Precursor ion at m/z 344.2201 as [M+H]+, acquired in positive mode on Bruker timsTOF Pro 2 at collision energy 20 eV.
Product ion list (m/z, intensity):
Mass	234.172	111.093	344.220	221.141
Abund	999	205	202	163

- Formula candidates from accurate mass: C17H25N7O (+2.2 ppm), C16H30ClN5O (-3.1 ppm), C22H27F2N (+4.9 ppm), C12H25F4N7 (+6.0 ppm), C11H30ClN7O3 (+8.6 ppm); 23 CHNOPSFCl formulas within 10 ppm
- What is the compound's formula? C17H25N7O
- Rings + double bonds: 9
- Report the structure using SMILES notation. Cc1nnc(CN2CCN(C)C(c3nc(C4CC4)no3)C2)n1C1CC1
